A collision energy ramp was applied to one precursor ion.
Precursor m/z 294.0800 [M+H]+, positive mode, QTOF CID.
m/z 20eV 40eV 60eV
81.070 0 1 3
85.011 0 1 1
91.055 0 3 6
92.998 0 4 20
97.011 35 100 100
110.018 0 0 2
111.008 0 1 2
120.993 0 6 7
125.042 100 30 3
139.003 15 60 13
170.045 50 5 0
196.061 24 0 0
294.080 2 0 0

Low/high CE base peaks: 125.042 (C7H9S+) / 97.011 (C5H5S+).
What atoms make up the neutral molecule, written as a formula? C14H15NO4S
Annotated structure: CC(Cc1ccsc1)N(C)C(=O)c1cc(C(=O)O)co1
